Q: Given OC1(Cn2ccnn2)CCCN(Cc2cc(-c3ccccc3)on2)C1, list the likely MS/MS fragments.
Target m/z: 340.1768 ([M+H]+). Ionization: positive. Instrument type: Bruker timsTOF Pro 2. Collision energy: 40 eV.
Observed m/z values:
- large, above 30% of base peak: 96.081 [C6H10N+] 105.034 109.089 [C7H11N+] 126.092 [C7H12NO+] 253.134 [C16H17N2O+]
- medium, 5-30%: 70.066 [C4H8N+] 77.039 [C6H5+] 91.055 98.060 [C5H8NO+] 103.055 108.081 [C7H10N+] 110.096 [C7H12N+] 120.068 [C7H8N2+] 130.066 [C9H8N+] 147.092 [C9H11N2+] 158.061 [C10H8NO+] 195.124 [C9H15N4O+] 226.123 [C15H16NO+] 235.123 [C16H15N2+] 271.145 [C16H19N2O2+]
Ion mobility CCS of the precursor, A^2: 183.9
